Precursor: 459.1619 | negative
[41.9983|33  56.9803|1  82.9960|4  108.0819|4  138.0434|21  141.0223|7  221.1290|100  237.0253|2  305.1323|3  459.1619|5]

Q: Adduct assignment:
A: [M-H]-
Q: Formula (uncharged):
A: C23H29ClN4O2S
Q: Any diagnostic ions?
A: 41.9983 = cyanate
Q: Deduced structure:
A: Cc1ncc(Cl)cc1NCc1ccc(C(=O)NC(CC2CCCC2)C(=O)NC2CC2)s1
Q: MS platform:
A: Orbitrap ID-X, MSn scans merged into one pseudo-MS2
Q: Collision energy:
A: merged NCE 20/30/40/60
